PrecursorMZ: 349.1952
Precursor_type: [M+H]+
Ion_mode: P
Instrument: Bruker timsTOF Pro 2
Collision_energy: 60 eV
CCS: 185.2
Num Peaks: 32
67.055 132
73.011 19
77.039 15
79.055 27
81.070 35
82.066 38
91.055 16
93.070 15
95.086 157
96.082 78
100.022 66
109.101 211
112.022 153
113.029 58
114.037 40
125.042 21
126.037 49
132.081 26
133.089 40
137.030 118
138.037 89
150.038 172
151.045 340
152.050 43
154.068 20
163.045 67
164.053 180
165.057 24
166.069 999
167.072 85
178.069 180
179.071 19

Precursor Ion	C19H29N2O2S+
Fragments	178.069 C10H12NS+; 166.069 C9H12NS+; 164.053 C9H10NS+; 151.045 C8H9NS+; 109.101 C8H13+
Formula	C19H28N2O2S
Smiles	Cc1csc(CC2(O)CCN(C(=O)CC3CC4CCC3C4)CC2)n1
